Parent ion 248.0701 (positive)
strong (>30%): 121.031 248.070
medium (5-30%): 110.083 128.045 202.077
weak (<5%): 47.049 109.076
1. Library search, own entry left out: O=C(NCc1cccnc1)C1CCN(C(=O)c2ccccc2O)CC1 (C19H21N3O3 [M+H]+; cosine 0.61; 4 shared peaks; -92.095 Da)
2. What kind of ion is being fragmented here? [M+H]+
3. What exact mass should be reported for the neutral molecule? 247.0627
4. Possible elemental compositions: C8H13N3O4S (+0.6 ppm), C6H15F2N3OS2 (+1.5 ppm), C16H9NO2 (-2.0 ppm); 13 CHNOPSFCl formulas within 5 ppm
5. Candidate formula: C8H13N3O4S
6. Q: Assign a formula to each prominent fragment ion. 202.077 C8H14N2O2S+, 128.045 C4H6N3O2+, 121.031 C4H9O2S+
7. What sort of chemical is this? Organoheterocyclic compounds > Azoles > Imidazoles
8. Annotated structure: O=[N+]([O-])c1cnc(C)n1CCS(=O)(=O)CC
9. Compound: tinidazole
10. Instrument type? Orbitrap ID-X
11. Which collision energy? NCE 20%
